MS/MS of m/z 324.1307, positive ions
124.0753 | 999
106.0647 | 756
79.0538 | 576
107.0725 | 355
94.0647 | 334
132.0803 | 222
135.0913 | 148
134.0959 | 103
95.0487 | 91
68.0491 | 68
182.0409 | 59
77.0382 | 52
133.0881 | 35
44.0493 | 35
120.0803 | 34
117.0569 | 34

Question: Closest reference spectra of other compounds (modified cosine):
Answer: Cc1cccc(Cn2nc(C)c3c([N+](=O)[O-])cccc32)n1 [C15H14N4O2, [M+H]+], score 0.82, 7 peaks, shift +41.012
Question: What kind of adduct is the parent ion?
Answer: [M+H]+
Question: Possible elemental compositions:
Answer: C9H13F4N9 (+1.3 ppm), C8H20F3N5O3S (-1.5 ppm), C13H25NO4S2 (+2.9 ppm), C16H16F3N3O (-3.5 ppm), C11H22N3O6P (-3.7 ppm); 21 CHNOPSFCl formulas within 5 ppm
Question: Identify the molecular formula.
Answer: C16H16F3N3O
Question: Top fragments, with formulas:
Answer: 182.0409 C9H6F2NO+; 135.0913 C8H11N2+; 134.0959 C9H12N+; 132.0803 C9H10N+; 107.0725 C7H9N+; 106.0647 C7H8N+; 94.0647 C6H8N+; 68.0491 C4H6N+
Question: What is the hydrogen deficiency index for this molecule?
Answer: 9
Question: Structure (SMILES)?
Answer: Cc1cccc(CN2CC(Oc3ccnc(C(F)(F)F)c3)C2)n1
Question: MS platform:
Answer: Orbitrap ID-X
Question: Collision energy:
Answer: 60% (normalized)
